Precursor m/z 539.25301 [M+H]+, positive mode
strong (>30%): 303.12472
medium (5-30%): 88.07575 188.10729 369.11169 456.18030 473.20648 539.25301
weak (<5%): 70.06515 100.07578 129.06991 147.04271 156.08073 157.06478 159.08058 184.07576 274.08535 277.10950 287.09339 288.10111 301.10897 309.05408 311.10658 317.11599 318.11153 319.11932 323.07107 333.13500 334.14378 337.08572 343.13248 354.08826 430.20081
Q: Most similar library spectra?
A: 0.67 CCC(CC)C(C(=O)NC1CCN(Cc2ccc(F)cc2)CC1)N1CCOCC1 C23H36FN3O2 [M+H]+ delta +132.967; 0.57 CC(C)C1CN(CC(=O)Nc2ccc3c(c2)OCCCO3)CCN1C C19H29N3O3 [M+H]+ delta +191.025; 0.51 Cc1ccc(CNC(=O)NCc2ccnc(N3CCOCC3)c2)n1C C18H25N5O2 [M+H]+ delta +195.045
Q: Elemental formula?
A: C28H35ClN6O3
Q: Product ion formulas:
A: 473.20648 C23H30ClN6O3+; 456.18030 C23H27ClN5O3+; 369.11169 C19H18ClN4O2+; 303.12472 C18H15N4O+; 287.09339 C17H11N4O+; 188.10729 C12H14NO+; 100.07578 C5H10NO+; 88.07575 C4H10NO+
Q: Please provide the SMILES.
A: COc1c(Nc2ncc(Cl)c(NC3C4C=CC(C4)C3C(N)=O)n2)ccc2c1CCC(N1CCOCC1)CC2
Q: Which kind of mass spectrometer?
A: Orbitrap ID-X, MSn scans merged into one pseudo-MS2
Q: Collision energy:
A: merged NCE 20/30/40/60
